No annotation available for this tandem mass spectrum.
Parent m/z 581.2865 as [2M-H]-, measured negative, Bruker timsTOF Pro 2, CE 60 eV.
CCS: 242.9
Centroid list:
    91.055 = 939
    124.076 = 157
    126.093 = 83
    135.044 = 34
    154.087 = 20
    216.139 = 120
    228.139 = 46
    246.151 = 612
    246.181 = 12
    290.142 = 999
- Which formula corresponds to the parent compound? C16H21NO4
- Structural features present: carboxylic acid; amide; benzene ring
- Structure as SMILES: N(CCC1CCCOC1)C(=O)Cc1ccc(C(=O)O)cc1
